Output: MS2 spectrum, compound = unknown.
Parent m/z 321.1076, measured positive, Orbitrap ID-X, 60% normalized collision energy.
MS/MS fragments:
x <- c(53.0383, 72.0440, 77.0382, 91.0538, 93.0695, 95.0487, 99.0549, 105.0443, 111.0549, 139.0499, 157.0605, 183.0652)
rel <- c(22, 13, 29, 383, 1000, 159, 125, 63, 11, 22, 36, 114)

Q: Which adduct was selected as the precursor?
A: [M+H]+
Q: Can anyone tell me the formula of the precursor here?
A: C15H17N2O6+
Q: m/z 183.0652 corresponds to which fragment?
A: C9H11O4+
Q: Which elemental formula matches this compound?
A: C15H16N2O6
Q: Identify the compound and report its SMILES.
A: Cc1cc(NC(=O)COC(=O)C2C3CC4OC(=O)C2C4C3)no1
Q: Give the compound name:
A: 2-[(5-methyl-1,2-oxazol-3-yl)amino]-2-oxoethyl 2-oxohexahydro-2H-3,5-methanocyclopenta[b]furan-7-carboxylate
